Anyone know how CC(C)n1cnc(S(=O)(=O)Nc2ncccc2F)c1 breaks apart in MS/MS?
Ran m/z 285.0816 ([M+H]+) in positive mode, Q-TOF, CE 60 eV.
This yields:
67.029;45 "C3H3N2+"
68.037;6 "C3H4N2+"
69.045;7 "C3H5N2+"
75.023;12
80.049;11 "C5H6N+"
81.057;18
82.054;6
85.033;46
87.001;33 "C2H3N2S+"
93.045;21 "C5H5N2+"
96.025;35 "C5H3FN+"
107.061;11
108.069;10
109.076;12 "C6H9N2+"
111.000;100 "C4H3N2S+"
112.043;43
113.051;76 "C5H6FN2+"
130.991;53 "C3H3N2O2S+"
138.995;69
139.007;9
Ion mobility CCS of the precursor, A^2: 159.1
